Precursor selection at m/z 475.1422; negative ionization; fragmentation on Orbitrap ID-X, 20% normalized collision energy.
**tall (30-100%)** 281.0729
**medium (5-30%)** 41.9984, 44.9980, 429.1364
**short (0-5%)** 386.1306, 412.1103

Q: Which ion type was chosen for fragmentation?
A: [M+HCOO]-
Q: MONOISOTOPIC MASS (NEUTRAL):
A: 430.1441
Q: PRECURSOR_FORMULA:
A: C25H20FN4O5-
Q: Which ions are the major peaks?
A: 429.1364 C24H18FN4O3-, 412.1103 C24H15FN3O3-, 281.0729 C16H10FN2O2-, 41.9984 CNO-
Q: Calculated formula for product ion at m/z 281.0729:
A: C16H10FN2O2-
Q: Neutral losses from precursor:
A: CH2O2 (formic acid from the adduct) to 429.1364
Q: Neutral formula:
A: C24H19FN4O3
Q: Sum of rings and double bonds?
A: 17
Q: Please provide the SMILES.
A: NC(=O)Nc1ccc(CNC(=O)c2ccccc2-c2ncc(-c3ccc(F)cc3)o2)cc1
